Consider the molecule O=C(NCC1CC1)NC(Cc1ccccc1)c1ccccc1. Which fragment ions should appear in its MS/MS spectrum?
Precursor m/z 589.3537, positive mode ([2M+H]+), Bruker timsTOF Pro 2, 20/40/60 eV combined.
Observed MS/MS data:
strong (>30%): 115.0855 [C5H11N2O+] 295.1793 [C19H23N2O+]
medium (5-30%): 106.0653 [C7H8N+] 181.1005 [C14H13+] 182.0975
CCS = 247.9
